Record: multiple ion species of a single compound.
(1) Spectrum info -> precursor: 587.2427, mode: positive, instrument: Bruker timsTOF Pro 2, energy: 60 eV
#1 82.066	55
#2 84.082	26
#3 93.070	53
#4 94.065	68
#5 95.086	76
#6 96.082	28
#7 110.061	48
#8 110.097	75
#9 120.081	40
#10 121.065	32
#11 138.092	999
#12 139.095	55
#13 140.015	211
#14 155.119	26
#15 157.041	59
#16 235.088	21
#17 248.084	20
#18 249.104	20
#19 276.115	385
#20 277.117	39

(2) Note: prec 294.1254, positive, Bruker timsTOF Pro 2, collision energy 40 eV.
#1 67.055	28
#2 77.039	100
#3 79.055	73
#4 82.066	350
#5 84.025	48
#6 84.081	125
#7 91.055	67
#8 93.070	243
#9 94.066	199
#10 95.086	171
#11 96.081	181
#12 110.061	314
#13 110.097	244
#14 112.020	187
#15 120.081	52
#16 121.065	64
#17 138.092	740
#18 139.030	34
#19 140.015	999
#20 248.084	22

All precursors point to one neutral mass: 293.1177 from 587.2427 as [2M+H]+; 293.1181 from 294.1254 as [M+H]+.
1. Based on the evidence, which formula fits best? C14H16FN3O3
2. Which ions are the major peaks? from the [2M+H]+ precursor, 276.115 C14H15FN3O2+; 138.092 C8H12NO+; 110.097 C7H12N+; 95.086 C7H11+; 94.065 C6H8N+
3. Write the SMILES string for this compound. O=C1CCC(NC(=O)c2cc(F)cnc2O)C2(CCC2)N1
